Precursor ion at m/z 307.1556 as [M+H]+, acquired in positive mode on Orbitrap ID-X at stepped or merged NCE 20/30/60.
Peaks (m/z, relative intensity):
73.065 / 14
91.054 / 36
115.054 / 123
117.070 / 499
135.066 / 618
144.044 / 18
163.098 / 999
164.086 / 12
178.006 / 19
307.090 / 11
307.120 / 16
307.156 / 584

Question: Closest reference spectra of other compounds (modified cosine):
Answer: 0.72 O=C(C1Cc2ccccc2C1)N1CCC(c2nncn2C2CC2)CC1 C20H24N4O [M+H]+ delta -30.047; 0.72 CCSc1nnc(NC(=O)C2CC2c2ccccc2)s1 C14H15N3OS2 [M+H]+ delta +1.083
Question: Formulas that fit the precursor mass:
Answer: C18H18N4O (+0.9 ppm), C12H23ClF4N2 (-0.9 ppm), C8H16F2N10O (+2.2 ppm); 12 CHNOPSFCl formulas within 5 ppm
Question: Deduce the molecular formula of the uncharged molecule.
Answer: C18H18N4O
Question: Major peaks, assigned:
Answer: 163.098 C8H11N4+, 135.066 C6H7N4+, 117.070 C9H9+, 115.054 C9H7+, 91.054 C7H7+
Question: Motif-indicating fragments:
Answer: 91.054 = benzyl/tropylium
Question: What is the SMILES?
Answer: c12ccccc1CC(C(=O)Nc1nc3cccnc3n1CC)C2
